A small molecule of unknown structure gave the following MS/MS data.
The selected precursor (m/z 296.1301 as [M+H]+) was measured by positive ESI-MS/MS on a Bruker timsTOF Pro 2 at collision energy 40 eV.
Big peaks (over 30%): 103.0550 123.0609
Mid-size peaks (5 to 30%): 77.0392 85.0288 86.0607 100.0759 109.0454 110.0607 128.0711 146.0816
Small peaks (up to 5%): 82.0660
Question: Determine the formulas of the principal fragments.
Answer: 123.0609 C8H8F+, 109.0454 C7H6F+, 86.0607 C4H8NO+
Question: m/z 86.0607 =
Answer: C4H8NO+
Question: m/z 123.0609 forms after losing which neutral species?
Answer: C7H11NO4
Question: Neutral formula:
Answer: C15H18FNO4
Question: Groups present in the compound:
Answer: carboxylic acid, amide, benzene ring, morpholine, aryl fluoride
Question: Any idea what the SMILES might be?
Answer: O=C(O)CC1CN(C(=O)CCc2ccccc2F)CCO1
Question: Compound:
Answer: 2-{4-[3-(2-fluorophenyl)propanoyl]morpholin-2-yl}acetic acid
